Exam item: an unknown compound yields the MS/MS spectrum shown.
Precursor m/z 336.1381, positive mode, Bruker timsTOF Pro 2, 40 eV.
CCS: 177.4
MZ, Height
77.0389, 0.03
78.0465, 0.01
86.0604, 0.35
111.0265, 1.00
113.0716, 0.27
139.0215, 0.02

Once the [M+H]+ adduct is accounted for, M = 336.1381 - 1.0073 = 335.1308 Da.
Elemental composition C16H21N3O3S (+1.4 ppm, RDBE 8), picked from 57 formulas within 10 ppm.
Product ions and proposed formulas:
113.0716 C5H9N2O+, loss of C11H13NO2S
111.0265 C6H7S+, loss of C10H15N3O3
86.0604 C4H8NO+, loss of C12H14N2O2S
Give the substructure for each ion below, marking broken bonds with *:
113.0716 *c1nnc(C(C)C)o1
111.0265 *C(C)c1cccs1
86.0604 *C1COCCN1*
All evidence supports C16H21N3O3S with the connectivity CC(C)c1nnc(C2COCCN2C(=O)C(C)c2cccs2)o1.
